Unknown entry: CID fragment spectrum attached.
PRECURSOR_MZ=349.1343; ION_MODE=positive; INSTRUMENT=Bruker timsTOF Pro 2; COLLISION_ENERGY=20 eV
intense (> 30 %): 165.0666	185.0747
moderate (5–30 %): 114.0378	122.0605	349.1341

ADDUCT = [M+H]+
NEUTRAL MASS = 348.1256
PRECURSOR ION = C16H21N4O3S+
FRAGMENTS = 185.0747 C8H13N2OS+; 165.0666 C8H9N2O2+; 122.0605 C7H8NO+; 114.0378 C5H8NS+
FORMULA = C16H20N4O3S
RDBE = 9
GROUPS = methoxy, urea, pyridine, morpholine, thiazole
SMILES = s1cc(C)nc1C1CN(C(=O)NCc2cccc(OC)n2)CCO1
